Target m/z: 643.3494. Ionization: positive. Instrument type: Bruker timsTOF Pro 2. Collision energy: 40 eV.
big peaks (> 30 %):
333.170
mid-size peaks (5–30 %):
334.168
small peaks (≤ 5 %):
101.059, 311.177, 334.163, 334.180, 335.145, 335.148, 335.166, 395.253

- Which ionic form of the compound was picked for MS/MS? [2M+Na]+
- What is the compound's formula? C18H22N4O
